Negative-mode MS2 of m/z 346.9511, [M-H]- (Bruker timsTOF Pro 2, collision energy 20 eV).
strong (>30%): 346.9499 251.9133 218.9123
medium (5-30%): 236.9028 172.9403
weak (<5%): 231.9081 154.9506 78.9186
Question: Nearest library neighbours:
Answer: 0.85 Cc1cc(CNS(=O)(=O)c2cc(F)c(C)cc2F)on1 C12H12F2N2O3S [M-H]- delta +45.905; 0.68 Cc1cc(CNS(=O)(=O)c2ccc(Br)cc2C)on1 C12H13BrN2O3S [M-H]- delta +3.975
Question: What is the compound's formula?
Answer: C11H10BrFN2O3S
Question: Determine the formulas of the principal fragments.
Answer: 251.9133 C6H4BrFNO2S-, 236.9028 C6H3BrFO2S-, 218.9123 C6H4BrO2S-, 172.9403 C6H3BrF-, 78.9186 Br-
Question: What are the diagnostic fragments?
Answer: 78.9186 = bromide
Question: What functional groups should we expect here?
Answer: sulfonamide; benzene ring; aryl fluoride; aryl bromide
Question: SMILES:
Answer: O=S(=O)(NCc1cc(C)no1)c1ccc(Br)cc1F
Question: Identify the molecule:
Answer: 4-bromo-2-fluoro-N-[(3-methyl-1,2-oxazol-5-yl)methyl]benzene-1-sulfonamide
